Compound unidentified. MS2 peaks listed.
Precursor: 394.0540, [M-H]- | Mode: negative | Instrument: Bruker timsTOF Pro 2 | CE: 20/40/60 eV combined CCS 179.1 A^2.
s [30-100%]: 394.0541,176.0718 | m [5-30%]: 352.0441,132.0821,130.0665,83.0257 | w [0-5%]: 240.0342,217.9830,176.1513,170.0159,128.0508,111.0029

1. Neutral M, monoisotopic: 395.0610
2. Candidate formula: C16H17N3O5S2
3. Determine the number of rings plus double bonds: 10
4. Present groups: carboxylic acid, amide, aniline nitrogen, sulfonamide, benzene ring, thiazole
5. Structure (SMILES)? CC(=O)Nc1nc(C)c(S(=O)(=O)N2CCCc3cc(C(=O)O)ccc32)s1
